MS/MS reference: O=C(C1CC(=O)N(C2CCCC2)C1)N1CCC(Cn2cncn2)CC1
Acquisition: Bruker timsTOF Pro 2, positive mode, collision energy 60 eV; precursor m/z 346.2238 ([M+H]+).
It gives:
#Peak m/z,INTENSITY
69.0703,0.11
70.0402,0.05
79.0544,0.03
81.0703,0.08
84.0448,0.11
98.0968,1.00
112.0397,0.02
152.1075,0.07
193.1084,0.05
221.1403,0.03
249.1338,0.02
